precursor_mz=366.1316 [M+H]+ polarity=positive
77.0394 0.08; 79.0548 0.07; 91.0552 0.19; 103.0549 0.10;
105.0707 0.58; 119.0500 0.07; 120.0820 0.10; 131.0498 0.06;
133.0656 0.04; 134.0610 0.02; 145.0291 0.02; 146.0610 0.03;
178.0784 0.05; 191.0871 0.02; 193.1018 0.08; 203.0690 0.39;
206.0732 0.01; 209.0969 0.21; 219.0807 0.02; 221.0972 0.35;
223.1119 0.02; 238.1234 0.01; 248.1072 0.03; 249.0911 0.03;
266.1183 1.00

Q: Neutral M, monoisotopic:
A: 365.1239
Q: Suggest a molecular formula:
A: C19H18F3NO3
Q: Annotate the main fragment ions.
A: 249.0911 C17H13O2+; 203.0690 C10H10F3O+; 77.0394 C3H6FO+
Q: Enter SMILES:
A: O=C(NCc1cccc(COCC(F)(F)F)c1)C1COc2ccccc21
Q: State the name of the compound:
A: N-({3-[(2,2,2-trifluoroethoxy)methyl]phenyl}methyl)-2,3-dihydro-1-benzofuran-3-carboxamide
Q: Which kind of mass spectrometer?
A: Bruker timsTOF Pro 2
Q: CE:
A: stepped 20/40/60 eV
Q: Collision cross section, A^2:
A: 178.8
